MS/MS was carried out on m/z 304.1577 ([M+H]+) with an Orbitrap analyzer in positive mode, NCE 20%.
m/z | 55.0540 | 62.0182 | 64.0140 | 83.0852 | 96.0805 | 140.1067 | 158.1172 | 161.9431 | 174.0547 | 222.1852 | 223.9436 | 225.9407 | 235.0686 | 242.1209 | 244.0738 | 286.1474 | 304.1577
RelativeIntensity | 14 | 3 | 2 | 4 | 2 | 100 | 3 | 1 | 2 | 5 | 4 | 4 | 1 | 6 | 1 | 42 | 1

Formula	C14H25NO4S
Fragments	286.1474 C14H24NO3S+, 242.1209 C12H20NO2S+, 140.1067 C8H14NO+, 83.0852 C6H11+, 55.0540 C4H7+
Groups	carboxylic acid; sulfonamide; piperidine
Smiles	C1CC(CCS(=O)(=O)N2CCCC(CCC(=O)O)C2)C1
